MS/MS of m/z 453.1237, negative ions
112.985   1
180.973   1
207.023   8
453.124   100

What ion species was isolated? [M-H]-. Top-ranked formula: C22H22N4O5S. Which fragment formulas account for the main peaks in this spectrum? 207.023 C9H7N2O2S-. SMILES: O=C(c1ccn(C)c(=O)c1)N1CCCCC1C(=O)Nc1nc2cc3c(cc2s1)OCCO3. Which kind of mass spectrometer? Orbitrap ID-X. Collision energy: NCE 20.
